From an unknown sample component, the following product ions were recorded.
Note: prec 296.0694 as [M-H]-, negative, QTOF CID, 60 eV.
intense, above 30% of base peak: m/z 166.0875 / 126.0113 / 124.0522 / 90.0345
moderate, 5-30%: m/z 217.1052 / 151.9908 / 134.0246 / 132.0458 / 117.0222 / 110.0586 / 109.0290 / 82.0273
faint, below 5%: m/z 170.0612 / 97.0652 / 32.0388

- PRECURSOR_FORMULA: C14H15ClNO4-
- What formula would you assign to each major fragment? 166.0875 C9H12NO2-, 151.9908 C7H3ClNO-, 134.0246 C7H4NO2-, 132.0458 C8H6NO-, 126.0113 C6H5ClN-, 117.0222 C7H3NO-, 109.0290 C6H5O2-, 90.0345 C6H4N-
- What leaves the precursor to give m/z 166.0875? C5H3ClO2
- Provide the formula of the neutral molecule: C14H16ClNO4
- Groups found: carboxylic acid, amide, benzene ring, aryl chloride
- Any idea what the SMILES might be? O=C(CCC1CCCO1)Nc1ccc(C(=O)O)c(Cl)c1
- Name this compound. 2-chloro-4-[3-(oxolan-2-yl)propanamido]benzoic acid
